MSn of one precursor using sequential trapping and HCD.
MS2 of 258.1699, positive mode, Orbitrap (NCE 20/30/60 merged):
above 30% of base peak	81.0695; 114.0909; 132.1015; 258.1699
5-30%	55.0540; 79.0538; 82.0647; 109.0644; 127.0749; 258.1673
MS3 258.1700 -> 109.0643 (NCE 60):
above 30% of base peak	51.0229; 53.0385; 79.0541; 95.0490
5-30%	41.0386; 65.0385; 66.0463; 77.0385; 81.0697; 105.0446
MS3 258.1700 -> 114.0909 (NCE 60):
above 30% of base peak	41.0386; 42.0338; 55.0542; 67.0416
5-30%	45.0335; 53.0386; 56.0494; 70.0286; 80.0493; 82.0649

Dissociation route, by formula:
C13H24NO4+ -(C6H15NO3)-> C7H9O+
C13H24NO4+ -(C7H12O3)-> C6H12NO+
Ion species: [M+H]+. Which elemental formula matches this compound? C13H23NO4. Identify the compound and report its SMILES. COC1CC(CO)N(C(=O)C2CCCOCC2)C1.
